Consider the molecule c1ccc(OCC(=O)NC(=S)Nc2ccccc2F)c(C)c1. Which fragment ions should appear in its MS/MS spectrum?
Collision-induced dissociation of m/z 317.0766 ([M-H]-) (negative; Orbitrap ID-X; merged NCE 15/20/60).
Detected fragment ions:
(317.075, 6) "C16H14FN2O2S-", (297.069, 2) "C16H13N2O2S-", (258.093, 3), (209.018, 15), (164.071, 100) "C9H10NO2-", (135.036, 16), (107.050, 53) "C7H7O-", (106.066, 52) "C7H8N-", (57.975, 2) "CNS-", (44.998, 4)
